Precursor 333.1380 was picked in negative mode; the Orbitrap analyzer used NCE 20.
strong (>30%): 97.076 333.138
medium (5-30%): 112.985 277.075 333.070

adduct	[M-H]-
candidate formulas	C9H25ClFN6O2P (+1.1 ppm), C8H21ClF2N8O2 (+2.6 ppm), C16H22N4O2S (-3.2 ppm), C16H28ClO3P (-3.5 ppm), C14H16F2N8 (-4.0 ppm); 28 CHNOPSFCl formulas within 5 ppm
formula	C16H22N4O2S
groups	amide, methoxy, thioether, benzene ring
smiles	CCCCn1c(CNC(=O)c2ccc(OC)cc2)nnc1SC
